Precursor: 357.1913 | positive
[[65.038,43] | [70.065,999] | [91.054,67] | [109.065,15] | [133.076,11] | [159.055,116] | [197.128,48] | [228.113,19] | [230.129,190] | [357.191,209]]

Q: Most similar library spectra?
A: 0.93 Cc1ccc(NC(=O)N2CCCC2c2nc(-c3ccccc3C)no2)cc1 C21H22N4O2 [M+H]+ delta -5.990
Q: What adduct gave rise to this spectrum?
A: [M+H]+
Q: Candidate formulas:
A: C14H25ClN8O (+0.1 ppm), C19H24N4O3 (-2.3 ppm), C12H29FN6OS2 (+3.4 ppm); 26 CHNOPSFCl formulas within 5 ppm
Q: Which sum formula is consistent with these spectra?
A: C19H24N4O3
Q: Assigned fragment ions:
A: 230.129 C13H16N3O+, 197.128 C10H17N2O2+, 159.055 C9H7N2O+, 91.054 C7H7+, 70.065 C4H8N+
Q: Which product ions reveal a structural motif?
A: 70.065 = pyrrolinium (proline/pyrrolidine immonium)
Q: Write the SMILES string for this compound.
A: Cc1cccc(-c2noc(C3CCCN3C(=O)NCC3CCCO3)n2)c1
Q: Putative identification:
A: 2-[3-(3-METHYLPHENYL)-1,2,4-OXADIAZOL-5-YL]-N-[(OXOLAN-2-YL)METHYL]PYRROLIDINE-1-CARBOXAMIDE
Q: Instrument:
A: Orbitrap ID-X, MSn scans merged into one pseudo-MS2
Q: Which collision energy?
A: stepped or merged NCE 20/30/40/60
